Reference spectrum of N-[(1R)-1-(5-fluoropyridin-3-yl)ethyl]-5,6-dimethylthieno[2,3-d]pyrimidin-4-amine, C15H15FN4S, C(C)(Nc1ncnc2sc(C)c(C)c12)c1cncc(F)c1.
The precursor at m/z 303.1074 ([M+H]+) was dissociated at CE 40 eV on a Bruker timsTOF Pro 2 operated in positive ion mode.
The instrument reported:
```text
#1 96.025 = 2 "C5H3FN+"
#2 120.069 = 2 "C7H8N2+"
#3 124.056 = 29 "C7H7FN+"
#4 126.038 = 3
#5 136.022 = 2
#6 153.049 = 6
#7 163.033 = 64 "C8H7N2S+"
#8 180.060 = 100 "C8H10N3S+"
```
